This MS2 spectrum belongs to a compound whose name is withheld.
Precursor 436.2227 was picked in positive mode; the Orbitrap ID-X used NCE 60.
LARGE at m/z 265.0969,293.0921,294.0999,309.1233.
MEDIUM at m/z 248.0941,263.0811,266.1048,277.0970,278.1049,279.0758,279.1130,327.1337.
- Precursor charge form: [M+H]+
- Assign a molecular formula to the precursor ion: C25H30N3O4+
- Deduce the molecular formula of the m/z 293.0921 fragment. C17H13N2O3+
- State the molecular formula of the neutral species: C25H29N3O4
- Unsaturation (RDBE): 13
- Which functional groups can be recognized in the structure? amide; methoxy; aniline nitrogen; benzene ring; pyridine; piperidine
- Identity: 6,7-DIMETHOXY-N-(4-METHOXYPHENYL)-2-(3-METHYLPIPERIDINE-1-CARBONYL)QUINOLIN-4-AMINE
- Candidate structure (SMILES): COc1ccc(Nc2cc(C(=O)N3CCCC(C)C3)nc3cc(OC)c(OC)cc23)cc1
